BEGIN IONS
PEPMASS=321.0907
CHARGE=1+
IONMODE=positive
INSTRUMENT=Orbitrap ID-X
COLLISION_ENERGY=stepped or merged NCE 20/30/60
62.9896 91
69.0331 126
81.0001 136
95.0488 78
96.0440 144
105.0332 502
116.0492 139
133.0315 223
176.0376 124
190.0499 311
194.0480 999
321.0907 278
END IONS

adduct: [M+H]+
formula: C15H16N2O4S
groups: amide; sulfone; benzene ring; pyrrolidine
smiles: CS(=O)(=O)C1CCN(C(=O)c2cc(-c3ccccc3)on2)C1
